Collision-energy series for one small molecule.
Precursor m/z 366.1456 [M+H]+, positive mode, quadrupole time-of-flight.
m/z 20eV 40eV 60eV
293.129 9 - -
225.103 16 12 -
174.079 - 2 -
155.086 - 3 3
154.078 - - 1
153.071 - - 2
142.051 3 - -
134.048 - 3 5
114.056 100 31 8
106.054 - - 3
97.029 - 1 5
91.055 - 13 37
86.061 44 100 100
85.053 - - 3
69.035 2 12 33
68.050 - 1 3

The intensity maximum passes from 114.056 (C5H8NO2+) at low energy to 86.061 (C4H8NO+) at high energy.
{"formula": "C20H19N3O4", "smiles": "NC(=O)C1CCC(c2nc(-c3ccc(OCc4ccccc4)cc3)no2)O1", "name": "rac-(2R,5S)-5-{3-[4-(benzyloxy)phenyl]-1,2,4-oxadiazol-5-yl}oxolane-2-carboxamide"}
